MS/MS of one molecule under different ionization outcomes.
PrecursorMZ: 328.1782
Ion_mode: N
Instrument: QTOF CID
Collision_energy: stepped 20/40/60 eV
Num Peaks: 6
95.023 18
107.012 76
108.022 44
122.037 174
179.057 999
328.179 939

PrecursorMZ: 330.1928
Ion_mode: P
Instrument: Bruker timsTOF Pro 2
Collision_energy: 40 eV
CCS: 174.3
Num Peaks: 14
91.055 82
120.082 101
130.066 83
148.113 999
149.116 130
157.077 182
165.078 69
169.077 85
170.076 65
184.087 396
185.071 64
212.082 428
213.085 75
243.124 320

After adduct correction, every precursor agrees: 329.1855 from 328.1782 as [M-H]-, 329.1855 from 330.1928 as [M+H]+.
Chemical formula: C17H23N5O2
Can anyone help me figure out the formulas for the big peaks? from the [M-H]- precursor, 179.057 C7H7N4O2-, 122.037 C5H4N3O-, 108.022 C4H2N3O-
Deduced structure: CCN(C)C(C(=O)Nc1cnn(CC(=O)NC)c1)c1ccccc1
